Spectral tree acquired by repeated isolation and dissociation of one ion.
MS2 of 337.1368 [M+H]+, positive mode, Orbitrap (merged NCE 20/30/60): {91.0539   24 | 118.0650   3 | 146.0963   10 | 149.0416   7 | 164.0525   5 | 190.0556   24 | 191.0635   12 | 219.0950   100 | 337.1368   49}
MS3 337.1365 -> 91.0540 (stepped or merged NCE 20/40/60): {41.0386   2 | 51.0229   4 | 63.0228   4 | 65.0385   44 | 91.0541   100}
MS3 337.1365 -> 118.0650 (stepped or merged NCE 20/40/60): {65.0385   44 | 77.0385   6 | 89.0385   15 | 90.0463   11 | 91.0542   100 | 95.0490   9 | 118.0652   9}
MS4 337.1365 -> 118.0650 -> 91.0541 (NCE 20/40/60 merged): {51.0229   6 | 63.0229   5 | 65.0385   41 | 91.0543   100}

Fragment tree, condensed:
C20H21N2OS+ -(C13H14N2OS)-> C7H7+
C20H21N2OS+ -(C12H13NOS)-> C8H8N+ -(CHN)-> C7H7+
Which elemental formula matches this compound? C20H20N2OS. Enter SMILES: CCN(C(=O)Cc1ccccc1)c1nc(-c2ccc(C)cc2)cs1.
